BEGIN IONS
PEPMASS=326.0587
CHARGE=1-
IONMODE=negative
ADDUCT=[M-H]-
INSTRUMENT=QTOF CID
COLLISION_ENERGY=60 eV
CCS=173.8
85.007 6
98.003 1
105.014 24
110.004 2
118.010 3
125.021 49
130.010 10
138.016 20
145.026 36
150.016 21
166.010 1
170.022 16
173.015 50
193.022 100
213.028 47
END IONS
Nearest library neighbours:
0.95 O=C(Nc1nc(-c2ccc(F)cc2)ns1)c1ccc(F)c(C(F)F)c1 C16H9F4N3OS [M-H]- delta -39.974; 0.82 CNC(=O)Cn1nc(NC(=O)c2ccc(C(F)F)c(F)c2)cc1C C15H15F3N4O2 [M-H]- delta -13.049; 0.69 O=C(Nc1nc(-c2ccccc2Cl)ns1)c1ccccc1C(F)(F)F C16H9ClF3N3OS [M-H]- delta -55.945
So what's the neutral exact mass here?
327.0653
Formula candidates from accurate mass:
C14H12F3N3OS (+2.0 ppm), C12H17F3NO2PS (-3.0 ppm), C10H19FN3O2PS2 (+5.9 ppm); 77 CHNOPSFCl formulas within 10 ppm
Molecular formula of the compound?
C14H12F3N3OS
Label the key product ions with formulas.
150.016 C8H2F2N-; 125.021 C7H3F2-; 105.014 C7H2F-
Give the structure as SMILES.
CC1(c2nsc(NC(=O)c3ccc(C(F)F)c(F)c3)n2)CC1
